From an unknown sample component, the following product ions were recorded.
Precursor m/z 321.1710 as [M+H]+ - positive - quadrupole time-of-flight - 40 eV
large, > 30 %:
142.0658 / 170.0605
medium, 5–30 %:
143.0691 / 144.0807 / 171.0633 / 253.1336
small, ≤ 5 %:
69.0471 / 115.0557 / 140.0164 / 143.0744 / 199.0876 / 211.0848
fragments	253.1336 C16H17N2O+; 170.0605 C11H8NO+; 144.0807 C10H10N+; 142.0658 C10H8N+
formula	C19H20N4O
rdbe	12
name	4-[4-(1H-imidazol-1-yl)piperidine-1-carbonyl]-2-methylquinoline
smiles	Cc1cc(C(=O)N2CCC(n3ccnc3)CC2)c2ccccc2n1
